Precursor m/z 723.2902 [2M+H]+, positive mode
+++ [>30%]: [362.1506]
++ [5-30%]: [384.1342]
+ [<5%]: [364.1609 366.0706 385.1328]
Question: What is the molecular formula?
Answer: C21H19N3O3
Question: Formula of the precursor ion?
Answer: C42H39N6O6+
Question: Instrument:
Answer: Bruker timsTOF Pro 2
Question: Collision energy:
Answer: 20 eV
Question: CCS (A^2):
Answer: 250.8
